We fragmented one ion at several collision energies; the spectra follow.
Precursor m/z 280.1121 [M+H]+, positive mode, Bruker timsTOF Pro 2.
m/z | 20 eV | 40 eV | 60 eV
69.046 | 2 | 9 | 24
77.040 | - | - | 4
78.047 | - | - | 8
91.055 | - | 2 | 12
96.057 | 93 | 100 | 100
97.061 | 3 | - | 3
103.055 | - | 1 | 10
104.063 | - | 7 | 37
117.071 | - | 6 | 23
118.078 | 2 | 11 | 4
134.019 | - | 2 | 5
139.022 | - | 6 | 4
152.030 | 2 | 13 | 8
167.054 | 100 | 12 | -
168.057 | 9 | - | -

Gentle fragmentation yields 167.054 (C9H11OS+) as the main ion, while stronger fragmentation makes 96.057 (C4H6N3+) the main ion.
Assigned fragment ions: 167.054 C9H11OS+, 118.078 C9H10+, 117.071 C9H9+, 104.063 C8H8+, 96.057 C4H6N3+, 91.055 C7H7+
Which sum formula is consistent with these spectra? C13H17N3O2S
Q: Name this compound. 2-methyl-4-{[4-(propan-2-yl)benzenesulfonyl]methyl}-2H-1,2,3-triazole
Can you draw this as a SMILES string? CC(C)c1ccc(S(=O)(=O)Cc2cnn(C)n2)cc1
